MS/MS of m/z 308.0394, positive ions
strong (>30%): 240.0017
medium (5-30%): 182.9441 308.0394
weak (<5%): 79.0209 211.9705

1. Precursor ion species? [M+H]+
2. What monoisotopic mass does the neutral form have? 307.0320
3. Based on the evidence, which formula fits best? C13H14BrN3O
4. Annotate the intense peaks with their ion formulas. 240.0017 C10H11BrNO+, 182.9441 C7H4BrO+
5. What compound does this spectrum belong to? 2-bromo-N-[3-(1H-imidazol-1-yl)propyl]benzamide
6. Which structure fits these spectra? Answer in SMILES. O=C(NCCCn1ccnc1)c1ccccc1Br
7. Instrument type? Orbitrap ID-X
8. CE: 20% (normalized)
